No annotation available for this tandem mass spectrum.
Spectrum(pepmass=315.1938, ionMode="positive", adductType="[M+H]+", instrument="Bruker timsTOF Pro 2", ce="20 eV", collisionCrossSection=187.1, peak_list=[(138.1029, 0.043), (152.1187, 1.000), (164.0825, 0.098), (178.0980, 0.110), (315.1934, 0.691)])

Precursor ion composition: C16H23N6O+. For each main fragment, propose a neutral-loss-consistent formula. 178.0980 C9H12N3O+; 164.0825 C8H10N3O+; 152.1187 C8H14N3+. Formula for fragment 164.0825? C8H10N3O+. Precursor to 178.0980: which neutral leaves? C7H11N3. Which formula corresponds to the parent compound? C16H22N6O. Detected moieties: urea; pyrazole. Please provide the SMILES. CC(C)(C)c1ccc(NC(=O)NC2CCc3[nH]ncc3C2)nn1.
